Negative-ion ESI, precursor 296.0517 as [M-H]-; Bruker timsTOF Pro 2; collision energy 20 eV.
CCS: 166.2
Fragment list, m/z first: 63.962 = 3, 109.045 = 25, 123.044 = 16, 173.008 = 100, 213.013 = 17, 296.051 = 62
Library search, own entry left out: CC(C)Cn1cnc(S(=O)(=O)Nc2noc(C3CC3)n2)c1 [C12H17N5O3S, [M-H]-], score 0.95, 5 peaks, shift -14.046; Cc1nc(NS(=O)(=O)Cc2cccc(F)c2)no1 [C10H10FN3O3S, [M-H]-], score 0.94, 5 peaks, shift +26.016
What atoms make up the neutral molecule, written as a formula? C12H12FN3O3S
Main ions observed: 173.008 C7H6FO2S-, 109.045 C7H6F-
double_bond_equivalents: 8
Best-matching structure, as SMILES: O=S(=O)(Cc1ccccc1F)Nc1noc(C2CC2)n1
